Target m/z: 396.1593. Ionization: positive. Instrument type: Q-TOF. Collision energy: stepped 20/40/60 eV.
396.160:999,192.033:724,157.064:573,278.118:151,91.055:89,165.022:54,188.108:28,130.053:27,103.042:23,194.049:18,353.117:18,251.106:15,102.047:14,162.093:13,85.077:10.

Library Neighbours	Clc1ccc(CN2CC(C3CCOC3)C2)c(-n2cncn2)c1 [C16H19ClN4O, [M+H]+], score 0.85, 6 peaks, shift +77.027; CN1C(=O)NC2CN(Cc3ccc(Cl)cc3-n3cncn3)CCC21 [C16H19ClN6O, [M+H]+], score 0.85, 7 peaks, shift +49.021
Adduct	[M+H]+
Neutral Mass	395.1513
Candidate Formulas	C21H22ClN5O (+1.9 ppm), C21H21F4NO2 (+3.0 ppm), C18H32Cl2NO2P (-7.0 ppm); 116 CHNOPSFCl formulas within 10 ppm
Formula	C21H22ClN5O
Smiles	O=C(Cc1ccccc1)N1CCN(Cc2ccc(Cl)cc2-n2cncn2)CC1
